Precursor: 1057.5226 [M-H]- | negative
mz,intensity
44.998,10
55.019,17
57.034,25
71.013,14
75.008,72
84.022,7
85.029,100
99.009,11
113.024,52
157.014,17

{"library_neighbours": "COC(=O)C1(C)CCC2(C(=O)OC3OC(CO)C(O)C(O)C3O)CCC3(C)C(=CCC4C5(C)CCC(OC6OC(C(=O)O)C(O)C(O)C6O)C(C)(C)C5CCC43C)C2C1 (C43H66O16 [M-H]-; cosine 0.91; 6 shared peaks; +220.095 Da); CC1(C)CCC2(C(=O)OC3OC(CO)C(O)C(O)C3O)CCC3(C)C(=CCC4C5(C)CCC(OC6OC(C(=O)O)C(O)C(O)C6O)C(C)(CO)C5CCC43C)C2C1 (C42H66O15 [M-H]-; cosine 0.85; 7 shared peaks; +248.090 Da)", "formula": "C52H82O22", "class": "Terpene glycosides", "smiles": "CC1OC(OC2C(OC(=O)C34CCC(C)(C)CC3C3=CCC5C6(C)CCC(OC7OC(C(=O)O)C(O)C(O)C7O)C(C)(C)C6CCC5(C)C3(C)CC4O)OC(CO)C2O)C(O)C(O)C1OC1OCC(O)C(O)C1O", "instrument": "Orbitrap ID-X, MSn scans merged into one pseudo-MS2", "collision_energy": "stepped or merged NCE 20/40/45/60"}
